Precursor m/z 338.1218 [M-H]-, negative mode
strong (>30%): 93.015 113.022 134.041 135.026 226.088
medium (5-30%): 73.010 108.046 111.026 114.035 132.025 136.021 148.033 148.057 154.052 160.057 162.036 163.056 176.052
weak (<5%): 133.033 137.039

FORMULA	C17H19F2NO4
FRAGMENTS	162.036 C9H5FNO-, 134.041 C8H5FN-, 132.025 C8H3FN-, 113.022 C6H3F2-, 93.015 C6H2F-
SMILES	CC1CC(C(=O)NC2(c3ccc(F)cc3F)CCC2)OC1C(=O)O
INSTRUMENT	Bruker timsTOF Pro 2
COLLISION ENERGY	60 eV
CCS	175.8
